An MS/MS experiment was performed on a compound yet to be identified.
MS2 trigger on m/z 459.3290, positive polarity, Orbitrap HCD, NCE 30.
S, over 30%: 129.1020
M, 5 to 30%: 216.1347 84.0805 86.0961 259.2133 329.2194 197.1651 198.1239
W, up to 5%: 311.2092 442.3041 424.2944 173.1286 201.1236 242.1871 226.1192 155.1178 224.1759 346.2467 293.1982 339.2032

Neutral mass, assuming [M+H]+: 459.3290 - 1.0073 = 458.3217 Da.
22 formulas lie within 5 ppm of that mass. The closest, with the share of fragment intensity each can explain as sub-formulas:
C21H42N6O5 +0.1 ppm, 97%
C19H44F2N6O2S +0.6 ppm, 88%
C22H38N10O -2.8 ppm, 71%
C22H43FN6OS +3.1 ppm, 80%
C24H41F3N4O -3.3 ppm, 69%
Going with C21H42N6O5 here - most fragments fit it, +0.1 ppm off, RDBE 4.
Interpreting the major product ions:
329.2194 C15H29N4O4+, loss of C6H14N2O
311.2092 C15H27N4O3+, loss of C6H16N2O2
259.2133 C12H27N4O2+, loss of C9H16N2O3
216.1347 C9H18N3O3+, loss of C12H25N3O2
198.1239 C9H16N3O2+, loss of C12H27N3O3
197.1651 C11H21N2O+, loss of C10H22N4O4
129.1020 C6H13N2O+, loss of C15H30N4O4
86.0961 C5H12N+, loss of C16H31N5O5; leucine/isoleucine immonium
84.0805 C5H10N+, loss of C16H33N5O5
Bond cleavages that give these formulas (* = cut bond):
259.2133 *NC(CCCCN)C(=O)NC(CC(C)C)C(N)=O
216.1347 *NC(=O)C(CO)NC(=O)C(N)CC(C)C
197.1651 *C(CC(C)C)NC(=O)C(*)CCCCN
86.0961 *C(N)CC(C)C
Assigned: LSKL, Inhibitor of Thrombospondin (TSP-1) / C21H42N6O5 / CC(C)CC(N)C(=O)NC(CO)C(=O)NC(CCCCN)C(=O)NC(CC(C)C)C(N)=O
